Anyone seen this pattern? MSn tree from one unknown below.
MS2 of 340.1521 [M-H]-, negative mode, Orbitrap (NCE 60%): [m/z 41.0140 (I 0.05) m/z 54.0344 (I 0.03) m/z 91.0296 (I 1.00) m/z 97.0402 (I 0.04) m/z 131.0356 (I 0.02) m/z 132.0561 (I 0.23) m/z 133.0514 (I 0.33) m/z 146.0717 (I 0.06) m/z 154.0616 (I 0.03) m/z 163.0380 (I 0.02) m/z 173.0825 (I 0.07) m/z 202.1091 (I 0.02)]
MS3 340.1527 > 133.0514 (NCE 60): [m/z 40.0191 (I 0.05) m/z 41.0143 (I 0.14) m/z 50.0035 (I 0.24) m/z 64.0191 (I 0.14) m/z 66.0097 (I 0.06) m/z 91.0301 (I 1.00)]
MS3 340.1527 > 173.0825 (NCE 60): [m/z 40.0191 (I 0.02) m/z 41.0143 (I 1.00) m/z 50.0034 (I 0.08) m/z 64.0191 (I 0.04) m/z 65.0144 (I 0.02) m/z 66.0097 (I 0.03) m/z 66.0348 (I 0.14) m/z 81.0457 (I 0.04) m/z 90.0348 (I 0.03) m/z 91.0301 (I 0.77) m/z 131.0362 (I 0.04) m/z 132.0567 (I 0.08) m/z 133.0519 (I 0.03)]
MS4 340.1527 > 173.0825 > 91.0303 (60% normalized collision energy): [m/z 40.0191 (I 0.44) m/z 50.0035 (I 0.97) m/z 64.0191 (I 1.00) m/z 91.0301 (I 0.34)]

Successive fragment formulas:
C16H18N7O2- -(C10H13N3O2)-> C6H5N4-
C16H18N7O2- -(C7H9N3O2)-> C9H9N4- -(C4H6N2)-> C5H3N2-
formula: C16H19N7O2
smiles: Cn1c(N2CCC(Nc3ncnn4cccc34)C2)cc(=O)n(C)c1=O
